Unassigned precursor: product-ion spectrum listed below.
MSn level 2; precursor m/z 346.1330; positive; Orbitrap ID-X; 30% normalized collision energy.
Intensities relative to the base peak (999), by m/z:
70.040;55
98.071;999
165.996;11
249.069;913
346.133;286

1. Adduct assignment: [M+H]+
2. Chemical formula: C16H19N5O2S
3. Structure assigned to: 3-{[2-(4-ethyl-4H-1,2,4-triazol-3-yl)piperidino]sulfonyl}benzonitrile
4. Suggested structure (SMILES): CCn1cnnc1C1CCCCN1S(=O)(=O)c1cccc(C#N)c1
